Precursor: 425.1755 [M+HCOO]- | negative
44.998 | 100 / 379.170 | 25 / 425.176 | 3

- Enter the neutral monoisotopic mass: 380.1770
- Anyone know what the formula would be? C19H28N2O4S
- Can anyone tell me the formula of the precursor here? C20H29N2O6S-
- Structure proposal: O1CCC(C2CCN(C(=O)NCc3ccc(S(C)(=O)=O)cc3)CC2)CC1
- MS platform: Orbitrap ID-X
- CE: merged NCE 15/20/60
